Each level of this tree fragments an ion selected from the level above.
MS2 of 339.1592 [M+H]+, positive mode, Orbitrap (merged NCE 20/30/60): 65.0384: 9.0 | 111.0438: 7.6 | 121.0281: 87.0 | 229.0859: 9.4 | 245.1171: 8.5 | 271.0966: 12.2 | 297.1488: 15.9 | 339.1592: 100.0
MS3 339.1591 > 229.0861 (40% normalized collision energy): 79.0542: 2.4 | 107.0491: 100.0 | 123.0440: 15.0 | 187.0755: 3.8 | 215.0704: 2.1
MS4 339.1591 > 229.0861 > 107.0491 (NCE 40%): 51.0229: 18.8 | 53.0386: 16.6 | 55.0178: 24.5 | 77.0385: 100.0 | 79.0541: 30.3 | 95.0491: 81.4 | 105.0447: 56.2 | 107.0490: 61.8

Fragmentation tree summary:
C21H23O4+ -(C7H10O)-> C14H13O3+ -(C7H6O2)-> C7H7O+
{"formula": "C21H22O4", "smiles": "C=CC(C)(C)c1cc(C=CC(=O)c2ccc(OC)cc2)c(O)cc1O"}
